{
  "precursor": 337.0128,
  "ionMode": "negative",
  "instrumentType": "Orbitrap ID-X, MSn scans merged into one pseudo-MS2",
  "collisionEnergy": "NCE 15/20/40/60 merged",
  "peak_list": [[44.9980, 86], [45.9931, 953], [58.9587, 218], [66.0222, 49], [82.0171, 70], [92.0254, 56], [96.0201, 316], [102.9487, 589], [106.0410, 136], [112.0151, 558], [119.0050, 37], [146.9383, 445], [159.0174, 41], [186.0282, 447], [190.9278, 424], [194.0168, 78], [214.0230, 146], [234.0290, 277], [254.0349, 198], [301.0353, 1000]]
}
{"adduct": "[M+Cl]-", "candidate_formulas": "C12H11FO8 (-1.3 ppm), C8H7F5N4O3 (-1.4 ppm), C9H12ClN6O2P (-4.6 ppm); 34 CHNOPSFCl formulas within 5 ppm", "formula": "C8H7F5N4O3", "fragments": "301.0353 C8H6F5N4O3-; 254.0349 C8H5F5N3O-; 234.0290 C8H4F4N3O-; 214.0230 C8H3F3N3O-; 112.0151 C3H2N3O2-; 106.0410 C5H4N3-; 96.0201 C3H2N3O-; 45.9931 NO2-", "class": "Organic 1,3-dipolar compounds > Allyl-type 1,3-dipolar organic compounds > Organic nitro compounds", "smiles": "O=C(Cn1ccnc1[N+](=O)[O-])NCC(F)(F)C(F)(F)F", "name": "EF-5"}
